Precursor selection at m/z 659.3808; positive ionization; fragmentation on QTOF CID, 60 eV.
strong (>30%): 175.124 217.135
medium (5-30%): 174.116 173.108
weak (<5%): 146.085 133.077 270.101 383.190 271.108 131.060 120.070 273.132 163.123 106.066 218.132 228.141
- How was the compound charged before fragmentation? [2M+H]+
- Which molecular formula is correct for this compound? C17H23N5O2
- Annotate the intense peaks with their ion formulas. 217.135 C13H17N2O+, 175.124 C11H15N2+, 174.116 C11H14N2+
- SMILES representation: CC(=O)N1CC(C)CN(Cc2nc(N(C)C)no2)c2ccccc21
